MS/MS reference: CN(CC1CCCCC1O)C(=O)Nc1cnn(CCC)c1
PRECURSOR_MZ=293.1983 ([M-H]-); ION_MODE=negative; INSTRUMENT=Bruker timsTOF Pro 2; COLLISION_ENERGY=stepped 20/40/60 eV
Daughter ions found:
97.0659	24	C6H9O-
108.0211	21	C4H2N3O-
109.0658	19	C7H9O-
124.0883	13	C6H10N3-
140.1078	63	C8H14NO-
142.1238	94	C8H16NO-
150.0674	87	C7H8N3O-
293.1987	100	C15H25N4O2-
CCS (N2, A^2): 179.7
